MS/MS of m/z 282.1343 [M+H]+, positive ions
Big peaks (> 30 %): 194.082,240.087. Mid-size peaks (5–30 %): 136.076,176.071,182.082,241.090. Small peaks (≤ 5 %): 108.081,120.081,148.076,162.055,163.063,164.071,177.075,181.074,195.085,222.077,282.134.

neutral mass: 281.1263
candidate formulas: C11H20FNO6 (-1.6 ppm), C10H15F4N5 (+2.4 ppm), C14H19NO5 (+2.5 ppm), C12H24FNOS2 (-4.7 ppm); 16 CHNOPSFCl formulas within 10 ppm
formula: C14H19NO5
fragments: 240.087 C11H14NO5+; 194.082 C10H12NO3+; 136.076 C8H10NO+
smiles: Cc1cc(OCC(=O)O)ccc1NC(=O)COC(C)C
instrument: Bruker timsTOF Pro 2
collision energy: 20 eV
ccs: 171.2
